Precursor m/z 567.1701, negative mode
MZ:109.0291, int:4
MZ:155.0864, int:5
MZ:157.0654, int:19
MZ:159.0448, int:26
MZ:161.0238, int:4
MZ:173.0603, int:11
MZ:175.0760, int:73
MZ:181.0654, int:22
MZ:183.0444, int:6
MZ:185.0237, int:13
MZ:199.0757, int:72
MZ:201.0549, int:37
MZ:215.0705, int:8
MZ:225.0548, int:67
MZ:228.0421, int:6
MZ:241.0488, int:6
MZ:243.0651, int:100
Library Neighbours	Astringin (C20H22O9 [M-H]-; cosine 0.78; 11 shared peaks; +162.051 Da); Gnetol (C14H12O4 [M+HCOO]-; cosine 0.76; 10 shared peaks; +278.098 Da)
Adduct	[M-H]-
Formula	C26H32O14
Precursor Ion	C26H31O14-
Fragments	243.0651 C14H11O4-; 225.0548 C14H9O3-; 199.0757 C13H11O2-
Np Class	Shikimates and Phenylpropanoids / Stilbenoids / Monomeric stilbenes
Smiles	OCC1OC(Oc2cc(O)cc(C=Cc3ccc(OC4OC(CO)C(O)C(O)C4O)cc3O)c2)C(O)C(O)C1O
Name	Mulberroside A
Instrument	Orbitrap ID-X
Collision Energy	NCE 60%
